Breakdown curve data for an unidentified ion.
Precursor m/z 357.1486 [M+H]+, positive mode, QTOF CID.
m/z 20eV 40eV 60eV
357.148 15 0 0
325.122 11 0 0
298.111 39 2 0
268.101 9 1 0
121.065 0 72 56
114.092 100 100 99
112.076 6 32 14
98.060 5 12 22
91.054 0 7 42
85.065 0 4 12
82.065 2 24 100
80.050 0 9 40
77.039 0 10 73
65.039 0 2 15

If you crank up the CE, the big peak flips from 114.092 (C6H12NO+) to 82.065 (C5H8N+).
{"fragments": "325.122 C15H21N2O4S+, 298.111 C14H20NO4S+, 121.065 C8H9O+, 114.092 C6H12NO+, 112.076 C6H10NO+, 98.060 C5H8NO+, 91.054 C7H7+, 85.065 C5H9O+", "formula": "C16H24N2O5S", "smiles": "c1(OCC)cccc(S(=O)(=O)N2CCCC2(COC)C(=O)NC)c1"}
